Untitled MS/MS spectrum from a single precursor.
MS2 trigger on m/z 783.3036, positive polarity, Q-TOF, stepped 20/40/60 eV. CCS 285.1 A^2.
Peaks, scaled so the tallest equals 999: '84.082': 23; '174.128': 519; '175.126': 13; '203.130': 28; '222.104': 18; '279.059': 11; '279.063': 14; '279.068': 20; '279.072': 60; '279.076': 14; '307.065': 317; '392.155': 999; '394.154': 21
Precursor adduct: [2M+H]+. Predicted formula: C21H21N5OS. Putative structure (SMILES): C1CCCCN1C(=O)C(Sc1nnc2[nH]c3ccccc3n12)c1ccccc1.
